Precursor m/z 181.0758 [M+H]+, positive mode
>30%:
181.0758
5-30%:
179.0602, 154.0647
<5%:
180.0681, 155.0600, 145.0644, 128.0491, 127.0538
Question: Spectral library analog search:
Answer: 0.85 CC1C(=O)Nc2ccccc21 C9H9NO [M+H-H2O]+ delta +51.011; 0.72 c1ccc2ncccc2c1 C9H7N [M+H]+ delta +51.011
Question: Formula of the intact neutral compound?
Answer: C12H8N2
Question: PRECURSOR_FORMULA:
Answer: C12H9N2+
Question: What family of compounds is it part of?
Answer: Organoheterocyclic compounds > Phenanthrolines
Question: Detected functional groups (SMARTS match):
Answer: benzene ring; pyridine
Question: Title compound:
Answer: 1,10-phenanthroline
Question: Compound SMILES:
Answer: c1cnc2c(c1)ccc1cccnc12
Question: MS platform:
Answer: Orbitrap ID-X
Question: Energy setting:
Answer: NCE 60%
